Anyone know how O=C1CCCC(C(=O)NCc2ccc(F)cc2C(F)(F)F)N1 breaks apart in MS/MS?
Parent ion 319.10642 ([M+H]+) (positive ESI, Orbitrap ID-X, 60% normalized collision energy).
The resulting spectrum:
+ (below 5%): 162.03720. ++ (5-30%): 84.08044 [C5H10N+] 127.03509 [C7H5F2+] 55.05397 [C4H7+]. +++ (above 30% of base peak): 55.01760 [C3H3O+] 98.05971 [C5H8NO+] 177.03220 [C8H5F4+] 70.06479 [C4H8N+].
